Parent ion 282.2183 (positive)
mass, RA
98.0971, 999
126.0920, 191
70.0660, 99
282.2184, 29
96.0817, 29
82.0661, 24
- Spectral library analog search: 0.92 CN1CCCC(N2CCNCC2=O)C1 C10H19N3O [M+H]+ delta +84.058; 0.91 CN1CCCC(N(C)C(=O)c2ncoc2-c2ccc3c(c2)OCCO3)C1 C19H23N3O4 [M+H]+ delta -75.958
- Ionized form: [M+H]+
- Mass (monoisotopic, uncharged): 281.2103
- Anyone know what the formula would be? C15H27N3O2
- What's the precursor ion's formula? C15H28N3O2+
- Can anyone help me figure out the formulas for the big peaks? 126.0920 C7H12NO+, 98.0971 C6H12N+, 70.0660 C4H8N+
- Propose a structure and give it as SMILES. CNC(=O)CC1CCN(C(=O)C2CCCN(C)C2)CC1
- Which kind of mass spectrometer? Bruker timsTOF Pro 2
- CE: 40 eV
- Collision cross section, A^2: 169.0
